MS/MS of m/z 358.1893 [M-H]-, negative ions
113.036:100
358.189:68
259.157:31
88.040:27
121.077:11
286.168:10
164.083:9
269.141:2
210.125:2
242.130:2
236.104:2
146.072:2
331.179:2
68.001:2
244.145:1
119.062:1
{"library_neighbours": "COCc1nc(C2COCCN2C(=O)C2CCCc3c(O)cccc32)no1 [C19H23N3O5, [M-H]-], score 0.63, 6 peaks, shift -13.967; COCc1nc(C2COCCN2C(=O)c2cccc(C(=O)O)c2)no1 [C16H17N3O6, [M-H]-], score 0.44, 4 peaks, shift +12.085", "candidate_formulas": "C18H25N5O3 (+2.3 ppm), C15H29ClF3N3O (+4.0 ppm), C10H29N7O5S (+4.1 ppm), C13H25F4N5O2 (+6.0 ppm); 39 CHNOPSFCl formulas within 10 ppm", "formula": "C18H25N5O3", "precursor_ion": "C18H24N5O3-", "smiles": "COCc1nc(C2CCCCCN2C(=O)c2[nH]nc3c2CCCC3)no1", "instrument": "Bruker timsTOF Pro 2", "collision_energy": "20/40/60 eV combined", "ccs": "192.0"}
